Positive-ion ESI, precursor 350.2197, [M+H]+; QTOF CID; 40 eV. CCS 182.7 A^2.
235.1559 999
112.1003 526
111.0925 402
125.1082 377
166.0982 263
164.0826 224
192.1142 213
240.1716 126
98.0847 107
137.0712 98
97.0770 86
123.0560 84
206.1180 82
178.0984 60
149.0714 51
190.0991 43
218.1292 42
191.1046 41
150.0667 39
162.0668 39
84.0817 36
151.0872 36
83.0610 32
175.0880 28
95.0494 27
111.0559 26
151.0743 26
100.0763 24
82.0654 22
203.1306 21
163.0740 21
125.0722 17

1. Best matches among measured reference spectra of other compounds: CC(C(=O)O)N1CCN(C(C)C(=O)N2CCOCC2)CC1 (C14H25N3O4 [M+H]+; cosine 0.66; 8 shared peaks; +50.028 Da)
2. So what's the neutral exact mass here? 349.2114
3. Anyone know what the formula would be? C17H27N5O3
4. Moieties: amide; methoxy; tertiary amine; piperazine; morpholine
5. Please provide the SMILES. COc1ccc(CN2CCN(C(C)C(=O)N3CCOCC3)CC2)nn1
